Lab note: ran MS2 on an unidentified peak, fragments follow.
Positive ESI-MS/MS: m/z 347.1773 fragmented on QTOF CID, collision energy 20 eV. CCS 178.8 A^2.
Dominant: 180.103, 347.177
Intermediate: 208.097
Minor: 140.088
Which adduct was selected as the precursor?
[M+H]+
State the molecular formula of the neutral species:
C19H23FN2O3
What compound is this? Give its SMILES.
CC(C(=O)NCCc1cccc(F)c1)N1C(=O)C2CCCCC2C1=O
Which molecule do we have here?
(2S)-2-(1,3-dioxo-octahydro-1H-isoindol-2-yl)-N-[2-(3-fluorophenyl)ethyl]propanamide
